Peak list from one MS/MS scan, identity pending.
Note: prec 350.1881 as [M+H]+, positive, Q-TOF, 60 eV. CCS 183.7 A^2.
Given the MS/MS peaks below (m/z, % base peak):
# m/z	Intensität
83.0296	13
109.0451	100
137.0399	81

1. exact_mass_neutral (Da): 349.1802
2. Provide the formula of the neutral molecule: C18H24FN3O3
3. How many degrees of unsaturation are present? 8
4. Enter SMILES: Cc1ccc(C(=O)N2CCN(C(=O)NCC3CCCO3)CC2)cc1F
